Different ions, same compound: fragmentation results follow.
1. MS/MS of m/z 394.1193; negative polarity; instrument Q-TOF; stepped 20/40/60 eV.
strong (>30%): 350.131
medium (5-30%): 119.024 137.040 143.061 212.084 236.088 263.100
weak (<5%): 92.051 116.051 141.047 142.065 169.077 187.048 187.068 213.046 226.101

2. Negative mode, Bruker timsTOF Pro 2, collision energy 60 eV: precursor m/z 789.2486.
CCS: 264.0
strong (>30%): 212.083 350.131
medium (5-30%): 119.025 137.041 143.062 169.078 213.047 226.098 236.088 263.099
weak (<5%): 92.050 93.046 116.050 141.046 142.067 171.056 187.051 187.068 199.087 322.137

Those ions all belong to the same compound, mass 395.1266 from 394.1193 as [M-H]-; 395.1279 from 789.2486 as [2M-H]-.
1. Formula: C21H18FN3O4
2. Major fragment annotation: from the [M-H]- precursor, 350.131 C20H17FN3O2-; 143.061 C9H7N2-; 116.051 C8H6N-
3. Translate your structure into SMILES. O=C(O)c1cc(C(=O)N2CCOC(c3cccc(F)c3)C2)n(-c2ccccc2)n1
